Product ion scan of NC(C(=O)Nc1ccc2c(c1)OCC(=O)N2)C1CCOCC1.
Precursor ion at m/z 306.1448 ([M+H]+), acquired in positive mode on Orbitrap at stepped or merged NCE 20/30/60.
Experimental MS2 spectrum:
114.091 (999, C6H12NO+), 97.065 (402, C6H9O+), 67.054 (206, C5H7+), 69.070 (83, C5H9+), 306.145 (77, C15H20N3O4+), 79.054 (70, C6H7+), 43.018 (33, C2H3O+), 96.081 (26, C6H10N+), 84.081 (24, C5H10N+), 208.064 (23), 41.039 (23, C3H5+)
